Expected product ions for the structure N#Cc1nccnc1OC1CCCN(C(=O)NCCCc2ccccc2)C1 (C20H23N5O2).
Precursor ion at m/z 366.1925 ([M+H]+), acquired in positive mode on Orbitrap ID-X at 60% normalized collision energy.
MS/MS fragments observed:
big peaks [30-100%]: 84.080
mid-size peaks [5-30%]: 56.049, 67.054
small peaks [0-5%]: 55.054, 110.060
